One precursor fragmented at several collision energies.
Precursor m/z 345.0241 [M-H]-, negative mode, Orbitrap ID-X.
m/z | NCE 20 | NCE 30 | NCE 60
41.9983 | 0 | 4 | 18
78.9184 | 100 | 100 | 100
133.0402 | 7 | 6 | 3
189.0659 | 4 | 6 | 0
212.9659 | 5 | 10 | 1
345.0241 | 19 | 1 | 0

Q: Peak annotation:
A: 78.9184 Br-; 41.9983 CNO-
Q: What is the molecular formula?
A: C16H15BrN2O2
Q: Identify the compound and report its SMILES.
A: O=C(CCc1ccccc1)NNC(=O)c1ccccc1Br
